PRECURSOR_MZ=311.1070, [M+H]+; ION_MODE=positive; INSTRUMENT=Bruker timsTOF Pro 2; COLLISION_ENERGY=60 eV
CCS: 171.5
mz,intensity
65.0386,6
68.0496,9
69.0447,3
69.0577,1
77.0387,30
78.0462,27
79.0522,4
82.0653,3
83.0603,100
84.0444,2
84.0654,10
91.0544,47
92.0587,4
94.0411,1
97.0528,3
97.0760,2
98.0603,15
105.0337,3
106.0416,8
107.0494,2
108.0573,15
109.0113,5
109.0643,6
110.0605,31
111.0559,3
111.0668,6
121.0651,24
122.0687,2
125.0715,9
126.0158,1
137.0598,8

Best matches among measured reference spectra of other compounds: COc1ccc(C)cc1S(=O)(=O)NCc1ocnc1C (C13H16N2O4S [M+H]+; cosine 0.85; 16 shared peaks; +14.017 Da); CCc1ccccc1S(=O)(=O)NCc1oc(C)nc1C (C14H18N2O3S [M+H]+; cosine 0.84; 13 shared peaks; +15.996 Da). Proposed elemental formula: C14H18N2O4S. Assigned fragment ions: 110.0605 C6H8NO+; 91.0544 C7H7+; 83.0603 C4H7N2+; 78.0462 C6H6+; 77.0387 C6H5+. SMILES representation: COc1ccc(S(=O)(=O)NCc2oc(C)nc2C)c(C)c1.
